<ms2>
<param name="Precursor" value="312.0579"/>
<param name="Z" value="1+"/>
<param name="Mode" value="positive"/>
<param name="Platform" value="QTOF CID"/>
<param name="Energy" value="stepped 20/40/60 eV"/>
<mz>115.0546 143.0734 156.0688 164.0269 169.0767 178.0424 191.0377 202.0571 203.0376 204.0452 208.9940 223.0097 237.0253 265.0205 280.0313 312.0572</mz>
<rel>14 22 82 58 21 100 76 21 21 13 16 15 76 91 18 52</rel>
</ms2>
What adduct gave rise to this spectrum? [M+H]+
Give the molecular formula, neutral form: C13H14ClN3O2S
Output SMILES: Clc1cccc(-n2ccnc2SCC(=O)NOC)c1C
